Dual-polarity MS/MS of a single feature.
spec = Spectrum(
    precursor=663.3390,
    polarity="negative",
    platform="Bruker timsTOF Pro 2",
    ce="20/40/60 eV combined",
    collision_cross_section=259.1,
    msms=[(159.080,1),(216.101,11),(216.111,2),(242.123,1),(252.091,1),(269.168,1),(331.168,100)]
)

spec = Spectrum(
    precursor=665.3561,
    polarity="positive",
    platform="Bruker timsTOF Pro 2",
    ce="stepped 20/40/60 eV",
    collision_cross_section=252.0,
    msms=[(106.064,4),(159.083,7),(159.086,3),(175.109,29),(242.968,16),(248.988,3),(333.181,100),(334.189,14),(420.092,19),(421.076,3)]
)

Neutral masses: 332.1731 from 663.3390 as [2M-H]-, 332.1744 from 665.3561 as [2M+H]+.
- Formula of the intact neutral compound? C18H24N2O4
- Top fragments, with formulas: from the [2M+H]+ precursor, 333.181 C18H25N2O4+; 175.109 C7H15N2O3+; 106.064 C7H8N+
- Structure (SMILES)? Cc1ccccc1C1CC1C(=O)N1CC(O)C(N(C)CC(=O)O)C1
- So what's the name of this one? 2-{[(4R)-4-hydroxy-1-[2-(2-methylphenyl)cyclopropanecarbonyl]pyrrolidin-3-yl](methyl)amino}acetic acid
